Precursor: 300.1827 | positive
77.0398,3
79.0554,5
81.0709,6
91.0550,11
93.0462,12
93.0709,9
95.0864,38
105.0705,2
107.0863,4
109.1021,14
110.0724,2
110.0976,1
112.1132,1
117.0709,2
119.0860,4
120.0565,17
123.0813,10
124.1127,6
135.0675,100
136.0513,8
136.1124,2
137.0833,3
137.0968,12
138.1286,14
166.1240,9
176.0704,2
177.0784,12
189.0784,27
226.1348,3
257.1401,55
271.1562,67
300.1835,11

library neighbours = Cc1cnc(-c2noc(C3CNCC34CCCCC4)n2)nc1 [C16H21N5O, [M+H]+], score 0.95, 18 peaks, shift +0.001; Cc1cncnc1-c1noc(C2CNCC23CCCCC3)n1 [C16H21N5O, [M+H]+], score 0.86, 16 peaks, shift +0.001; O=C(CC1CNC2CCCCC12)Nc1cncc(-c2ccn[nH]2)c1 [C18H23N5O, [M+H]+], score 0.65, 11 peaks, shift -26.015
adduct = [M+H]+
candidate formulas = C8H23ClFN9 (+1.8 ppm), C16H21N5O (+2.7 ppm), C13H25N5OS (-8.5 ppm); 15 CHNOPSFCl formulas within 10 ppm
formula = C16H21N5O
fragments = 271.1562 C15H19N4O+; 257.1401 C14H17N4O+; 189.0784 C9H9N4O+; 138.1286 C9H16N+; 135.0675 C6H7N4+; 120.0565 C6H6N3+; 109.1021 C8H13+; 95.0864 C7H11+
rdbe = 9
groups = secondary amine; pyrrolidine; pyrimidine
smiles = Cc1ccnc(-c2noc(C3CNCC34CCCCC4)n2)n1
instrument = Bruker timsTOF Pro 2
collision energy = 40 eV
ccs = 177.4
